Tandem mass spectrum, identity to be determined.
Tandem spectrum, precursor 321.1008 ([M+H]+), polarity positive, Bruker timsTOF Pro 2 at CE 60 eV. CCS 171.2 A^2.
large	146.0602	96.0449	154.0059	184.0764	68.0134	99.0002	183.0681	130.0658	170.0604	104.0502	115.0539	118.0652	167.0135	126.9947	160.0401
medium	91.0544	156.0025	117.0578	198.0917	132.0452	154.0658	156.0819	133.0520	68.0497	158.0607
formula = C16H17ClN2O3
name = 8-chloro-4-(3-ethyl-5-methyl-1,2-oxazole-4-carbonyl)-2-methyl-3,4-dihydro-2H-1,4-benzoxazine
smiles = CCc1noc(C)c1C(=O)N1CC(C)Oc2c(Cl)cccc21
